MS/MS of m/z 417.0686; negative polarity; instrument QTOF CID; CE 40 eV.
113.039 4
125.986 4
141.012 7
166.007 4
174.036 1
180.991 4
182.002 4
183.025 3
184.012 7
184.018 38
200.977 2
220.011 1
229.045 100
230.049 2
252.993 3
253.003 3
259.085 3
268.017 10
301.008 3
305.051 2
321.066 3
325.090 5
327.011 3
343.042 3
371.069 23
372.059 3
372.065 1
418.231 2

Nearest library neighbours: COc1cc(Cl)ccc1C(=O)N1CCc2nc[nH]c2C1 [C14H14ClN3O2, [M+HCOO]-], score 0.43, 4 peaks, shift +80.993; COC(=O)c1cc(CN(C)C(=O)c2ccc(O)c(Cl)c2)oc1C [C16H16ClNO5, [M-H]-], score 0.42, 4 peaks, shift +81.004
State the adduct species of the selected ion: [M+HCOO]-
Elemental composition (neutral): C19H17ClN2O2S
Fragmentation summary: 229.045 C12H9N2OS-; 184.018 C8H7ClNO2-; 182.002 C8H5ClNO2-; 166.007 C8H5ClNO-
Name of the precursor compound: 4-chloro-3-methoxy-N-[2-(2-phenyl-1,3-thiazol-4-yl)ethyl]benzamide
Top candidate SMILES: COc1cc(C(=O)NCCc2csc(-c3ccccc3)n2)ccc1Cl
